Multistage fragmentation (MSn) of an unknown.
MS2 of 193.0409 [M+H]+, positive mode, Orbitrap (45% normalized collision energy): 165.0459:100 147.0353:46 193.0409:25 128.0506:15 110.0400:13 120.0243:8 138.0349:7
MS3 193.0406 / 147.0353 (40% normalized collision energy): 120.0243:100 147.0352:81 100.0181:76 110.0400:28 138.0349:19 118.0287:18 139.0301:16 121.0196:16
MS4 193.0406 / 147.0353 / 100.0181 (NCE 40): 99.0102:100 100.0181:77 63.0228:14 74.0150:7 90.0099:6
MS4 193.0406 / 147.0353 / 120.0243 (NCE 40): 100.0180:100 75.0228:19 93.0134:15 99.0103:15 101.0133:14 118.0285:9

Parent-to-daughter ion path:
C9H6FN2O2+, minus CH2O2 gives C8H4FN2+, minus CH2FN gives C7H2N+
C9H6FN2O2+, minus CH2O2 gives C8H4FN2+, minus CHN gives C7H3FN+
{"formula": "C9H5FN2O2", "smiles": "OC(=O)c1ccnc2cc(F)cnc12"}
